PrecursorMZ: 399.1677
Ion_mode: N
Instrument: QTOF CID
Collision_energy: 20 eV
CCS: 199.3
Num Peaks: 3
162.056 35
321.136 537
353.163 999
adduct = [M+HCOO]-
neutral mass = 354.1692
candidate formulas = C19H22N4O3 (+0.9 ppm), C16H23FN4O4 (-2.4 ppm), C14H20F2N8O (-9.4 ppm); 53 CHNOPSFCl formulas within 10 ppm
formula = C19H22N4O3
fragments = 353.163 C19H21N4O3-, 321.136 C18H17N4O2-, 162.056 C9H8NO2-
neutral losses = CH2O2 (formic acid from the adduct) to 353.163
smiles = COC1CC(CNC(=O)c2ccc3c(c2)COC3)N(c2ccncn2)C1
